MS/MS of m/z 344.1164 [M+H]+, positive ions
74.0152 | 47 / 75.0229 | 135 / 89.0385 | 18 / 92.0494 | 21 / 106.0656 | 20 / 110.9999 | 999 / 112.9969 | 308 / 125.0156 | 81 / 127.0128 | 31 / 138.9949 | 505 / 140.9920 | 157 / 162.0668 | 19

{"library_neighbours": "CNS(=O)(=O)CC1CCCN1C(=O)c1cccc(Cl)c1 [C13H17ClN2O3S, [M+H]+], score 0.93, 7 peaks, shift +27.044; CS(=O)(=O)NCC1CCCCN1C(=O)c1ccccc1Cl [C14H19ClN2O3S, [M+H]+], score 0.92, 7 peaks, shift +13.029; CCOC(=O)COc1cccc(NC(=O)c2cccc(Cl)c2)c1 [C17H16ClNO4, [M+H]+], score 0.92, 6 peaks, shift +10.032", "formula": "C18H18ClN3O2", "fragments": "138.9949 C7H4ClO+; 125.0156 C7H6Cl+; 110.9999 C6H4Cl+; 75.0229 C6H3+; 74.0152 C6H2+", "smiles": "NC(=O)c1ccc(N2CCCC2)c(NC(=O)c2ccc(Cl)cc2)c1", "name": "3-(4-chlorobenzamido)-4-(pyrrolidin-1-yl)benzamide", "instrument": "Bruker timsTOF Pro 2", "collision_energy": "60 eV", "ccs": "185.1"}
